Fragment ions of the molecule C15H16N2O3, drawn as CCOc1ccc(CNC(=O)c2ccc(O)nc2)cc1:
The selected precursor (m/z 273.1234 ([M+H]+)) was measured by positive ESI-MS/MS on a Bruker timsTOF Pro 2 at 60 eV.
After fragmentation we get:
**s above 30% of base peak** 77.038 107.049
**m 5-30%** 79.054
**w below 5%** 78.034 94.029 95.036 122.024 122.061
